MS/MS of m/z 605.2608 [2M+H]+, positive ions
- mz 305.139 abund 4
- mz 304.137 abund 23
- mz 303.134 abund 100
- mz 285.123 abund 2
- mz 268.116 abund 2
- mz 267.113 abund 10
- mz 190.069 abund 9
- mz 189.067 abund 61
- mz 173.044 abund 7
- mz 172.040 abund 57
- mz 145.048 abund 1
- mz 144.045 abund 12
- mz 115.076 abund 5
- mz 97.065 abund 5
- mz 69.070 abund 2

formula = C16H18N2O4
fragments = 303.134 C16H19N2O4+; 267.113 C16H15N2O2+; 189.067 C10H9N2O2+; 172.040 C10H6NO2+; 144.045 C9H6NO+; 115.076 C6H11O2+; 97.065 C6H9O+
smiles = CC(C)(CCC(=O)O)NC(=O)c1cc2ccccc2c(=O)[nH]1
instrument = Bruker timsTOF Pro 2
collision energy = stepped 20/40/60 eV
ccs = 245.9
